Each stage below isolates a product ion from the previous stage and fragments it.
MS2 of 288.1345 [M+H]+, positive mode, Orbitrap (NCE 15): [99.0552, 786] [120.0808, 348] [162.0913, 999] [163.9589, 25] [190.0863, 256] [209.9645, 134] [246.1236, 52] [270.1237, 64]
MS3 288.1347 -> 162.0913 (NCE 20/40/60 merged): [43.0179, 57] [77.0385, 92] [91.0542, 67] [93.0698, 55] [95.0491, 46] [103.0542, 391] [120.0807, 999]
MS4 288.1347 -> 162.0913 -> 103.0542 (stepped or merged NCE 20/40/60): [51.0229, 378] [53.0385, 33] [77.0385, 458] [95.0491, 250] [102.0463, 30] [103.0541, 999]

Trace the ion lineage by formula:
C15H18N3O3+ -(C5H6N2O2)-> C10H12NO+ -(C2H5NO)-> C8H7+
formula	C15H17N3O3
smiles	CC(=O)NC(Cc1ccccc1)C(=O)Nc1cc(C)on1
